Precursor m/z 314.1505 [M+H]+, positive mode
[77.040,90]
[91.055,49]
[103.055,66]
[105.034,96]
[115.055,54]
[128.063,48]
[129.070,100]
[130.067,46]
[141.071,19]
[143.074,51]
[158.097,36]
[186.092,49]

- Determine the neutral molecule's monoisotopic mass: 313.1426
- Molecular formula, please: C17H19N3O3
- What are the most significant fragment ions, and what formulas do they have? 186.092 C12H12NO+, 158.097 C11H12N+, 143.074 C10H9N+, 130.067 C9H8N+, 77.040 C6H5+
- Output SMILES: O=C1CN(C(=O)CCCc2ncc(-c3ccccc3)o2)CCN1
- Which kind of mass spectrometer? Bruker timsTOF Pro 2
- CE: 60 eV
- Collision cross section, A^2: 180.9
